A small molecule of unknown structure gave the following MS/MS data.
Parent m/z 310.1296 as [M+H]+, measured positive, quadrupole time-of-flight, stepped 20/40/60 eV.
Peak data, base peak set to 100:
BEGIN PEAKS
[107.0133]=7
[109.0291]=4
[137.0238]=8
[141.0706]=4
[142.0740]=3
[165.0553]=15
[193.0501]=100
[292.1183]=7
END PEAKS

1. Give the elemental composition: C15H19NO6
2. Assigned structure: COc1cc(C(=O)NCC(C)(C)C(=O)O)cc2c1OCCO2
